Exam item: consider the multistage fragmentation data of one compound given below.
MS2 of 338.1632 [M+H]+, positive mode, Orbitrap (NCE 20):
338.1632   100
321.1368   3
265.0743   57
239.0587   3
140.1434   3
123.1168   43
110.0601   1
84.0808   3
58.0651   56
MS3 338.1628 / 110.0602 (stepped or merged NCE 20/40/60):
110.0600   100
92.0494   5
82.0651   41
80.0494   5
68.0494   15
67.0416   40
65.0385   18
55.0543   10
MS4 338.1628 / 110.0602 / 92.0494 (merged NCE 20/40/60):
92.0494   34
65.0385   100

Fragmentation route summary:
C17H25ClN3O2+, minus C11H17ClN2O gives C6H8NO+, minus H2O gives C6H6N+
formula	C17H24ClN3O2
class	Amino acids, peptides, and analogues
smiles	CC1(C)CC(NC(=O)C(=O)Nc2ccc(Cl)cc2)CC(C)(C)N1
